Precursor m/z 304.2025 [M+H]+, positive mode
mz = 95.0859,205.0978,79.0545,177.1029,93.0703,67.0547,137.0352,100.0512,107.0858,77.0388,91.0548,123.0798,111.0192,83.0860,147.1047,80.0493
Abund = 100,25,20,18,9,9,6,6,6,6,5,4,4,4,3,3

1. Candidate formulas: C17H25N3O2 (+1.8 ppm), C14H26FN3O3 (-2.0 ppm), C12H26ClN7 (+4.6 ppm), C10H22FN9O (+6.9 ppm); 10 CHNOPSFCl formulas within 10 ppm
2. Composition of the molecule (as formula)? C17H25N3O2
3. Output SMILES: O=C(Cc1noc(C2CC3CCC2C3)n1)NC1CCCCC1
4. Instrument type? Bruker timsTOF Pro 2
5. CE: 60 eV
6. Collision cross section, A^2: 181.6
